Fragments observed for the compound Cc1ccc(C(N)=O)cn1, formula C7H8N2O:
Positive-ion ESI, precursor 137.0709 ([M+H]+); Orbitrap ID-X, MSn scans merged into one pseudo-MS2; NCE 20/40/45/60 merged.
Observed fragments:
<ions>
  <pt Mz="53.038" i="0.07"/>
  <pt Mz="86.003" i="0.06" label="C6N+"/>
  <pt Mz="92.049" i="0.07" label="C6H6N+"/>
  <pt Mz="94.065" i="0.37" label="C6H8N+"/>
  <pt Mz="96.044" i="0.09"/>
  <pt Mz="110.060" i="0.21"/>
  <pt Mz="137.071" i="1.00" label="C7H9N2O+"/>
</ions>
